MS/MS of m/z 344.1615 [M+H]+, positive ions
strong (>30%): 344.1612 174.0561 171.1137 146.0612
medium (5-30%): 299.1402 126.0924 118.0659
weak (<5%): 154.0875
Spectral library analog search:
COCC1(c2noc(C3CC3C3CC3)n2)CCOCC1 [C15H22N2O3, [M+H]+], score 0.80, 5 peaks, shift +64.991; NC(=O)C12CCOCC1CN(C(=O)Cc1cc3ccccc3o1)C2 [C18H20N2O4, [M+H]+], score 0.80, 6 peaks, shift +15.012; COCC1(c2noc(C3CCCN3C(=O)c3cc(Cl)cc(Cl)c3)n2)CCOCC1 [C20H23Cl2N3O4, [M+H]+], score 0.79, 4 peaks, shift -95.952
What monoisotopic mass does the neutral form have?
343.1532
Which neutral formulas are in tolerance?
C19H17N7 (-0.9 ppm), C18H21N3O4 (+3.0 ppm), C12H23F2N3O6 (-3.7 ppm); 50 CHNOPSFCl formulas within 10 ppm
Which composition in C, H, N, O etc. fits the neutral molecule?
C18H21N3O4
Suggested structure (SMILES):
C(C(=O)N1CC2COCCC2(C(N)=O)C1)N1C(=O)Cc2ccccc21
Instrument:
Bruker timsTOF Pro 2
CE:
20 eV
CCS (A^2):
180.7
